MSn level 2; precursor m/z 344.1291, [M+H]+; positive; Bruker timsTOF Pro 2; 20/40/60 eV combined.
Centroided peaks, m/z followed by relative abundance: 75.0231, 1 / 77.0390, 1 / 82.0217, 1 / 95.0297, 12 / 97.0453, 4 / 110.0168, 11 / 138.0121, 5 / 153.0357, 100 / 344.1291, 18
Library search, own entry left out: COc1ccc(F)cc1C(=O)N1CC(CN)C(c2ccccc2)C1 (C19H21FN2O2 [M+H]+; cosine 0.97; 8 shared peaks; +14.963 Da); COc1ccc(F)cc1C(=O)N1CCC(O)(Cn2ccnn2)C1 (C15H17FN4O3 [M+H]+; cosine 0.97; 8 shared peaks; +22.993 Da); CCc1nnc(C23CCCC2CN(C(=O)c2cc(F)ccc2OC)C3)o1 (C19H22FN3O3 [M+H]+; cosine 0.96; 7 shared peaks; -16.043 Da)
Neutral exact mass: 343.1220
Possible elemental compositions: C19H18FNO4 (-0.5 ppm), C13H22N5O2PS (-4.0 ppm), C11H19F2N3O7 (+7.9 ppm), C14H24F3NOS2 (-9.7 ppm); 69 CHNOPSFCl formulas within 10 ppm
Give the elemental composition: C19H18FNO4
What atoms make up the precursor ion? C19H19FNO4+
Proposed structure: COc1ccc(F)cc1C(=O)N1CC(C(=O)O)C(c2ccccc2)C1
